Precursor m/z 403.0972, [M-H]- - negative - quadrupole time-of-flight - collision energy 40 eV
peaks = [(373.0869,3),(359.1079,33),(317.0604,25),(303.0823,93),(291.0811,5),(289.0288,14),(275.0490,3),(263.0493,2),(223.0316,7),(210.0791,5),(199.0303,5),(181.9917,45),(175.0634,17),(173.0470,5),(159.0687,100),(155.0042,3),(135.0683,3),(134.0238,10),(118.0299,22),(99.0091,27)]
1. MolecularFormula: C19H20N2O6S
2. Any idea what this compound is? 1-{4-[(3-ethoxyphenyl)sulfamoyl]phenyl}-5-oxopyrrolidine-3-carboxylic acid
3. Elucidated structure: c1ccc(OCC)cc1NS(=O)(=O)c1ccc(N2CC(C(=O)O)CC2=O)cc1
